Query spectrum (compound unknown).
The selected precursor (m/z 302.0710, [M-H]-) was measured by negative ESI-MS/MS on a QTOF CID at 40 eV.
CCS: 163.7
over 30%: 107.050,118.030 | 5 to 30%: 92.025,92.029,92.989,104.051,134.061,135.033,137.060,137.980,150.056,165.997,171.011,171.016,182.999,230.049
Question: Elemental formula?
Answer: C12H17NO6S
Question: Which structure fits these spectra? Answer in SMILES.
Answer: COc1cccc(OC)c1S(=O)(=O)N(C)CCC(=O)O
